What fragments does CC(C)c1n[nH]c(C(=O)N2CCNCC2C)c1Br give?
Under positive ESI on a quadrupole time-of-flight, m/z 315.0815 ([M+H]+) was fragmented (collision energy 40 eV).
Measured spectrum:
mz,intensity
171.964,2
199.958,6
213.998,24
214.982,100
258.025,10
CCS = 161.6
